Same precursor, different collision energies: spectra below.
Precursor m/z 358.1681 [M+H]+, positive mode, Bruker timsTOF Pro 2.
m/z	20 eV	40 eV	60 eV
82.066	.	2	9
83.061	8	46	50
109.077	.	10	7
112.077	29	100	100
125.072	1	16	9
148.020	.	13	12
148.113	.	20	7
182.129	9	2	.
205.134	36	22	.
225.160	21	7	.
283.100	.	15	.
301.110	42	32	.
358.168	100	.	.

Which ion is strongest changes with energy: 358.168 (C18H21FN5O2+) at the low end, 112.077 (C6H10NO+) at the high end.
FRAGMENTS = 301.110 C15H14FN4O2+; 283.100 C15H12FN4O+; 148.020 C8H3FNO+; 112.077 C6H10NO+; 83.061 C4H7N2+
FORMULA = C18H20FN5O2
SMILES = CN1CCOC(CNC(=O)c2ccc(F)c(C#N)c2)C1c1cncn1C
